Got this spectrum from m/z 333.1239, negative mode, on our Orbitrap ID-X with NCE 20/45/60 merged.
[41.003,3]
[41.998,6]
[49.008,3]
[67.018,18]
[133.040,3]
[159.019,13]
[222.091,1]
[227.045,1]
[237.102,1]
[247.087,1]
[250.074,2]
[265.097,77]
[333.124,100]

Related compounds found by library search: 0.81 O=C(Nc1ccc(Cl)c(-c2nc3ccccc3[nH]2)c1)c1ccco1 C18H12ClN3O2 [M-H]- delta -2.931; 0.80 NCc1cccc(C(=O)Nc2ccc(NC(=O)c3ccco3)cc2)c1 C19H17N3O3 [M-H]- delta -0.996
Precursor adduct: [M-H]-
Best-fit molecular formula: C20H18N2O3
Any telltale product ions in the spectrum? 41.998 = cyanate
Structural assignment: CCc1ccc(C(=O)Nc2cccc(NC(=O)c3ccco3)c2)cc1
